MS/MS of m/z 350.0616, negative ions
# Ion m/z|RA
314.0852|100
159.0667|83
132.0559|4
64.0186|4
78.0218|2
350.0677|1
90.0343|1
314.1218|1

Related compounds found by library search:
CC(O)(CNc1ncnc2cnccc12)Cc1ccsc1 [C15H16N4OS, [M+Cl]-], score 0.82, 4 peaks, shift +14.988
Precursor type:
[M+Cl]-
Neutral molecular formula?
C15H11F2N5O
Which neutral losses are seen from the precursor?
ClH (hydrogen chloride) to 314.0852
Double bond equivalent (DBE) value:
12
Which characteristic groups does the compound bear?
amide; benzene ring; aryl fluoride
Give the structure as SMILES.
O=C(Nc1ccc(F)c(F)c1)c1ccc2nnc(C3CC3)n2n1
Proposed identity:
3-cyclopropyl-N-(3,4-difluorophenyl)-[1,2,4]triazolo[4,3-b]pyridazine-6-carboxamide
MS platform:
Orbitrap ID-X
Which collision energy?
merged NCE 15/20/60
